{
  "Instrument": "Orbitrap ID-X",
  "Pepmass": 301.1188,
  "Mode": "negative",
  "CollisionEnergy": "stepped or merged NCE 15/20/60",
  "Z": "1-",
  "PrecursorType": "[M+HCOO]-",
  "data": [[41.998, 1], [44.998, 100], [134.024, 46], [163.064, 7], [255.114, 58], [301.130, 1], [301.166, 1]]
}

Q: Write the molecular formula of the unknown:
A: C15H16N2O2
Q: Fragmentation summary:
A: 255.114 C15H15N2O2-, 163.064 C9H9NO2-, 134.024 C7H4NO2-
Q: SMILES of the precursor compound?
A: n1cccc(COc2cccc(NC(=O)CC)c2)c1
